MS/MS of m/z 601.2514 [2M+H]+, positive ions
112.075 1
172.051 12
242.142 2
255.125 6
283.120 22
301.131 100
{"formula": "C15H16N4O3", "fragments": "301.131 C15H17N4O3+; 283.120 C15H15N4O2+; 255.125 C14H15N4O+; 172.051 C9H6N3O+", "groups": "carboxylic acid; amide; benzene ring; piperidine", "smiles": "O=C(O)C1CCCN(C(=O)c2cccc(-n3cncn3)c2)C1", "instrument": "Bruker timsTOF Pro 2", "collision_energy": "40 eV", "ccs": "230.2"}
